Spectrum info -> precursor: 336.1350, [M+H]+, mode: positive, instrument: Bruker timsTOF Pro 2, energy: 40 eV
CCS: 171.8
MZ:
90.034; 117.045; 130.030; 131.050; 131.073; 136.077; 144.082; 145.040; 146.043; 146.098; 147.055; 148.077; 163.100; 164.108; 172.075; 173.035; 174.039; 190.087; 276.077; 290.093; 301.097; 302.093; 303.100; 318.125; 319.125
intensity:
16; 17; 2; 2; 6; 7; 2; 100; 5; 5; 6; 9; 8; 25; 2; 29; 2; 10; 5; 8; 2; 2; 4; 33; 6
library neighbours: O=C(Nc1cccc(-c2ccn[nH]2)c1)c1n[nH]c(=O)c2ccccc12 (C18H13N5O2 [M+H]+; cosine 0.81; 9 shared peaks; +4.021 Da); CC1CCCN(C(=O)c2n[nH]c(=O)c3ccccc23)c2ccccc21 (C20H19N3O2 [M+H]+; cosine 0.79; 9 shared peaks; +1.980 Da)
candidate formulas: C12H22F4NO3P (+1.1 ppm), C19H17N3O3 (+2.2 ppm), C17H22NO4P (-2.7 ppm); 60 CHNOPSFCl formulas within 10 ppm
formula: C19H17N3O3
fragments: 318.125 C19H16N3O2+, 173.035 C9H5N2O2+, 164.108 C10H14NO+, 145.040 C8H5N2O+, 117.045 C7H5N2+
groups: amide, phenol, benzene ring
smiles: CC1CCN(C(=O)c2n[nH]c(=O)c3ccccc23)c2c(O)cccc21
